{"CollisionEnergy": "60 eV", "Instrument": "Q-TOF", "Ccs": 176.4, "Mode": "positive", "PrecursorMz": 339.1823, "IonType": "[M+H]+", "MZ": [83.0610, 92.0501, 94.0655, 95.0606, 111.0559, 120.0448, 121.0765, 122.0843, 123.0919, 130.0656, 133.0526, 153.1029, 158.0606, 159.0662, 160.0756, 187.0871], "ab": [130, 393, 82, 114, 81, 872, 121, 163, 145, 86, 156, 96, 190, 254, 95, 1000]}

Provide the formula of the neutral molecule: C19H22N4O2. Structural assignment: Cn1nccc1C1OCCC1CNc1ccc2oc(C3CC3)nc2c1.
